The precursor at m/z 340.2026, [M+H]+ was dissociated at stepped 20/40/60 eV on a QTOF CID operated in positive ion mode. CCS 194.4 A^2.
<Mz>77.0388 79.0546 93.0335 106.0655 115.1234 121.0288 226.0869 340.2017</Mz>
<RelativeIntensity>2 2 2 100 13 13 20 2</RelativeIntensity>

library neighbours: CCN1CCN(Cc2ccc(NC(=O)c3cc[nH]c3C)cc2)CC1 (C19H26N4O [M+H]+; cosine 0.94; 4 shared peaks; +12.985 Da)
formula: C20H25N3O2
rdbe: 10
name: N-{4-[(4-ethylpiperazin-1-yl)methyl]phenyl}-2-hydroxybenzamide
smiles: CCN1CCN(Cc2ccc(NC(=O)c3ccccc3O)cc2)CC1
